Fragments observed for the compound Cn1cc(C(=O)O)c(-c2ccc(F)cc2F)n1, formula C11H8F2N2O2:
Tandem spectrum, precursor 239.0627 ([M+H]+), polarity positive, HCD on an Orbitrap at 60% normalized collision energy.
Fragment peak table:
# big peaks (above 30% of base peak)
42.0337, 107.0289, 127.0350, 134.0397, 152.0303, 153.0382, 160.0429 [C9H5FN2+]
# mid-size peaks (5-30%)
121.0445, 140.0303, 164.0432, 180.0254, 221.0519 [C11H7F2N2O+]
